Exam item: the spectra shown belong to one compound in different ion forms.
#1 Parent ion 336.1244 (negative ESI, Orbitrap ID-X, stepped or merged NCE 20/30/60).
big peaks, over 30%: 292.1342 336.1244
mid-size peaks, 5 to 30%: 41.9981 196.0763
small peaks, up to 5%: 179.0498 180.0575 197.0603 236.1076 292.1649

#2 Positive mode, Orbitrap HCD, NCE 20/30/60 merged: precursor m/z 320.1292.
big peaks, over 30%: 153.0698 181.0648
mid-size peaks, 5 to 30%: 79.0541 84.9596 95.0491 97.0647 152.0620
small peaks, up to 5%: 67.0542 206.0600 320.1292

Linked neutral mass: 337.1317 from 336.1244 as [M-H]-, 337.1325 from 320.1292 as [M+H-H2O]+
Formula: C20H19NO4
Fragments: from the [M+H-H2O]+ precursor, 181.0648 C13H9O+; 153.0698 C12H9+; 152.0620 C12H8+; 95.0491 C6H7O+; 79.0541 C6H7+
Smiles: O=C(O)c1ccccc1-c1ccccc1C(=O)NC1CC2CCC1O2
